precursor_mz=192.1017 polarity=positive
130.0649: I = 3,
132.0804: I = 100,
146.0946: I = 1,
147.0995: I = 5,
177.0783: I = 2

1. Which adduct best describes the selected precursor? [M+H]+
2. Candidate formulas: C11H13NO2 (-1.1 ppm), C6H14ClN5 (+3.4 ppm)
3. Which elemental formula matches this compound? C11H13NO2
4. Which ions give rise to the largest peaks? 132.0804 C9H10N+
5. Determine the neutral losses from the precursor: C2H4O2 (acetic acid) to 132.0804
6. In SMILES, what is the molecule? C(=O)(O)Cc1ccc2c(c1)CCN2C
7. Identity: 2-(1-methyl-2,3-dihydro-1H-indol-5-yl)acetic acid
8. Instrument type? Orbitrap ID-X
9. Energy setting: NCE 60%
